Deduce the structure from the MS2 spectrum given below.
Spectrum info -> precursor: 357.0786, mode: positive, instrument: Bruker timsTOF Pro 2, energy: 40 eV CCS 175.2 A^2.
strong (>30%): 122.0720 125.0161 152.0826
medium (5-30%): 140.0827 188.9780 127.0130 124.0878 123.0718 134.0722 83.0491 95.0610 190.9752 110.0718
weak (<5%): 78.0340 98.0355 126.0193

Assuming [M+H]+, what neutral mass results? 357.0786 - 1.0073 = 356.0713 Da.
Mass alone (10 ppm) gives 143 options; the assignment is C14H17ClN4O3S, error +0.9 ppm, RDBE 8.
Consistent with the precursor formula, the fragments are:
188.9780 C7H6ClO2S+, loss of C7H12N4O
152.0826 C7H10N3O+, loss of C7H8ClNO2S
140.0827 C6H10N3O+, loss of C8H8ClNO2S
124.0878 C6H10N3+, loss of C8H8ClNO3S
122.0720 C6H8N3+, loss of C8H10ClNO3S
110.0718 C5H8N3+, loss of C9H10ClNO3S
83.0491 C5H7O+, loss of C9H11ClN4O2S
Putative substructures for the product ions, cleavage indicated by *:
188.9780 *S(=O)(=O)c1c(C)cccc1Cl
152.0826 *CC1CCOC1c1ncn[nH]1
140.0827 *C1CCOC1c1ncn[nH]1
83.0491 *CC1CCOC1*
All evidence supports C14H17ClN4O3S with the connectivity Cc1cccc(Cl)c1S(=O)(=O)NCC1CCOC1c1ncn[nH]1.
